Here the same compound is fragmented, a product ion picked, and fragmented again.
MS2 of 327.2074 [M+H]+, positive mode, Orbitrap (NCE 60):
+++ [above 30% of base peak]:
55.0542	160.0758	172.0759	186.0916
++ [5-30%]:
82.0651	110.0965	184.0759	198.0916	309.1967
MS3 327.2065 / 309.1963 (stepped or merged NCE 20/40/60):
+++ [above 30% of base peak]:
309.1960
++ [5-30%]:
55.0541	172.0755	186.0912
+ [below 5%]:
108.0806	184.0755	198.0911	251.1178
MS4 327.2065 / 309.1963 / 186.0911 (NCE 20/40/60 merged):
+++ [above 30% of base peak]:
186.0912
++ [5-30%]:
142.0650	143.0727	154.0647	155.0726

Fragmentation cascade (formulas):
C20H27N2O2+, minus H2O gives C20H25N2O+, minus C8H13N gives C12H12NO+
1. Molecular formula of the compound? C20H26N2O2
2. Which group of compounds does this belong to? Alkaloids and derivatives / Cinchona alkaloids
3. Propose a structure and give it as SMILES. CCC1CN2CCC1CC2C(O)c1ccnc2ccc(OC)cc12
4. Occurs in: Cinchona calisaya, Cinchona pubescens
